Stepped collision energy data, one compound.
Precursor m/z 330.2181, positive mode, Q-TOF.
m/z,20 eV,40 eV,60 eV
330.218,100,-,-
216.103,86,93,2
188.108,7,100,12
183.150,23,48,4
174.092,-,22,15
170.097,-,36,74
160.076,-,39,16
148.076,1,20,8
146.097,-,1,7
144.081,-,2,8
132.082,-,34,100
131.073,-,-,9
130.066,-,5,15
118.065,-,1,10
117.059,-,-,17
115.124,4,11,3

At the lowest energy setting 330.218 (C19H28N3O2+) is the base peak; at the highest, 132.082 (C9H10N+) is.
ADDUCT: [M+H]+
FRAGMENTS: 216.103 C13H14NO2+; 188.108 C12H14NO+; 183.150 C10H19N2O+; 174.092 C11H12NO+; 170.097 C12H12N+; 160.076 C10H10NO+; 148.076 C9H10NO+; 132.082 C9H10N+
FORMULA: C19H27N3O2
SMILES: CC1CN(C(=O)CCCN2C(=O)CCc3ccccc32)CC(C)N1
